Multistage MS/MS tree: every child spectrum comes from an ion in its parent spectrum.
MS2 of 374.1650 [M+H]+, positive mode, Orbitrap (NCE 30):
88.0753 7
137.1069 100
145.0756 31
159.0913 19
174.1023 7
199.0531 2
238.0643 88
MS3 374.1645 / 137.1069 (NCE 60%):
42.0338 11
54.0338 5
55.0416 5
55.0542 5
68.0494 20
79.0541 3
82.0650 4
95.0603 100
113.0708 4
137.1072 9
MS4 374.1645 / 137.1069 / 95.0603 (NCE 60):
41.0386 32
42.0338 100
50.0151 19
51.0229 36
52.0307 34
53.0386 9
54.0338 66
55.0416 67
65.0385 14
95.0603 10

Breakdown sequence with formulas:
C18H24N5O2S+, minus C10H11N3O2S gives C8H13N2+, minus C3H6 gives C5H7N2+
1. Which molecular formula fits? C18H23N5O2S
2. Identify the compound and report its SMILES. Cn1nc2c(c1S(=O)(=O)NCCc1nn(C)c3ccccc13)CCCC2
